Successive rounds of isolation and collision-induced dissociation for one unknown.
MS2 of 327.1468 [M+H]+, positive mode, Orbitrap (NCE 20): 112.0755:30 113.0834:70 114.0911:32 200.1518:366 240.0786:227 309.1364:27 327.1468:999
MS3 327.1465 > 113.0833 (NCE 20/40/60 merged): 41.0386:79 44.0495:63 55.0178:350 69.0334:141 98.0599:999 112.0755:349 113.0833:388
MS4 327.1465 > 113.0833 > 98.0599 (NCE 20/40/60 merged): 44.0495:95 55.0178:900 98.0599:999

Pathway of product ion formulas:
C16H24ClN2O3+ -(C10H13ClNO2)-> C6H11NO+ -(CH3)-> C5H8NO+
Q: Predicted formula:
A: C16H23ClN2O3
Q: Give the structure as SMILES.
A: CC(C)(Oc1ccc(Cl)cc1)C(=O)NCCN1CCOCC1
